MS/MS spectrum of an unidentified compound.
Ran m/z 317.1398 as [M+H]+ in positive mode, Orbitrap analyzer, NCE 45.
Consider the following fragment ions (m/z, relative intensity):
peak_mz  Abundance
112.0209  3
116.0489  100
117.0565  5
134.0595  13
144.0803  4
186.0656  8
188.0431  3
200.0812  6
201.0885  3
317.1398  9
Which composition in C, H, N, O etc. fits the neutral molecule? C19H16N4O. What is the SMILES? N#Cc1ccccc1Cn1nc(C2CC2)n(-c2ccccc2)c1=O.
